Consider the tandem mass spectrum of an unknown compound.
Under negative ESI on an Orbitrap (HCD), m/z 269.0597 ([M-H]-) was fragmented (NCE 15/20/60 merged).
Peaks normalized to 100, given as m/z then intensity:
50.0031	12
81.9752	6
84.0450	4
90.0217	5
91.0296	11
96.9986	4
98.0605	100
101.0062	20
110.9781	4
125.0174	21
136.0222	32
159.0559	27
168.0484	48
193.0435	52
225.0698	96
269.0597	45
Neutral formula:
C11H14N2O4S
What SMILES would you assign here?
COc1nscc1CN(C)C(=O)C1(C(=O)O)CC1
